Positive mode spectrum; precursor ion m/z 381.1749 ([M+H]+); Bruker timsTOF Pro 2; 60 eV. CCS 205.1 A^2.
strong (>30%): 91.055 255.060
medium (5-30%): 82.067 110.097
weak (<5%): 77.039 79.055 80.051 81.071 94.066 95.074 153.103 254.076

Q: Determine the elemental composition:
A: C21H24N4OS
Q: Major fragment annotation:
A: 255.060 C14H11N2OS+, 110.097 C7H12N+, 91.055 C7H7+, 82.067 C5H8N+, 81.071 C6H9+
Q: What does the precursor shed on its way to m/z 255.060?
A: C7H14N2
Q: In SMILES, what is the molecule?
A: c1c(C(=O)NC2CN3CCC2CC3)sc2c1c(C)nn2Cc1ccccc1
